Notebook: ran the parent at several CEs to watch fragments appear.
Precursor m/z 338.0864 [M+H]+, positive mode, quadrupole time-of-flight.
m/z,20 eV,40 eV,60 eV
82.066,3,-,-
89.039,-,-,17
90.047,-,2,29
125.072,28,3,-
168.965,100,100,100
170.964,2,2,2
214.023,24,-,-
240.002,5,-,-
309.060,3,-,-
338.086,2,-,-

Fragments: 214.023 C9H13BrN+; 168.965 C7H6Br+; 125.072 C6H9N2O+; 90.047 C7H6+; 89.039 C7H5+
Formula: C15H20BrN3O
Smiles: CCN(Cc1ccccc1Br)C(=O)NC1C2CNCC21
Name: 3-[(1R,5S,6R)-3-azabicyclo[3.1.0]hexan-6-yl]-1-[(2-bromophenyl)methyl]-1-ethylurea
